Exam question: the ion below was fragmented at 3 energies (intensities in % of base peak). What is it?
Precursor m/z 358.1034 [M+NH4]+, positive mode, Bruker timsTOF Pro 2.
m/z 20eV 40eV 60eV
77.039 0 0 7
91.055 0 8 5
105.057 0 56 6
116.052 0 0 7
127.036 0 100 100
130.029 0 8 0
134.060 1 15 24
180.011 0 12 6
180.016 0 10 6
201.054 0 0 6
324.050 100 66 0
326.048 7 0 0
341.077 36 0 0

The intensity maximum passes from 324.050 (C15H12F2NO3S+) at low energy to 127.036 (C7H5F2+) at high energy.
FRAGMENTS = 341.077 C15H15F2N2O3S+; 324.050 C15H12F2NO3S+; 180.011 C8H6NO2S+; 134.060 C8H8NO+; 127.036 C7H5F2+; 105.057 C7H7N+
FORMULA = C15H14F2N2O3S
SMILES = NC(=O)c1cccc(CNS(=O)(=O)Cc2c(F)cccc2F)c1
